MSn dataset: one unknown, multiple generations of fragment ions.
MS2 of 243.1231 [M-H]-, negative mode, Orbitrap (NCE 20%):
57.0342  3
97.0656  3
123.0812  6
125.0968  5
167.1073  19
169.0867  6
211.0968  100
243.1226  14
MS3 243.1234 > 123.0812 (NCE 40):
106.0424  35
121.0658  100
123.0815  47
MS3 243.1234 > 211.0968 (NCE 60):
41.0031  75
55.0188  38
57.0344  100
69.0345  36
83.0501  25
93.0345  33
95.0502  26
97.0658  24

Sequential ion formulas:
C12H19O5- -(C4H8O4)-> C8H11O-
C12H19O5- -(CH4O)-> C11H15O4-
{"formula": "C12H20O5", "name": "8-hydroxy-3-methoxycarbonyl-2-methylidenenonanoic acid", "smiles": "C=C(C(=O)O)C(CCCCC(C)O)C(=O)OC"}
